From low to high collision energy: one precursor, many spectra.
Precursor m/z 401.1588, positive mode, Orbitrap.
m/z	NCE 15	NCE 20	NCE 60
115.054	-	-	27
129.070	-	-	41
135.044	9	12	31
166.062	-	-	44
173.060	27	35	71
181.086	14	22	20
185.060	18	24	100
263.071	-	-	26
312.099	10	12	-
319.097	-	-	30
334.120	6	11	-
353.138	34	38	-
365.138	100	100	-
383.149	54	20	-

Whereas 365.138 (C22H21O5+) is the most intense fragment under gentle conditions, 185.060 (C12H9O2+) prevails under harsh ones.
ADDUCT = [M+H-H2O]+
FRAGMENTS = 383.149 C22H23O6+, 365.138 C22H21O5+, 353.138 C21H21O5+, 334.120 C21H18O4+, 319.097 C20H15O4+, 312.099 C18H16O5+, 263.071 C17H11O3+, 185.060 C12H9O2+
FORMULA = C22H26O8
NAME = Picropodophyllol
SMILES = COc1cc(C2c3cc4c(cc3C(O)C(CO)C2CO)OCO4)cc(OC)c1OC
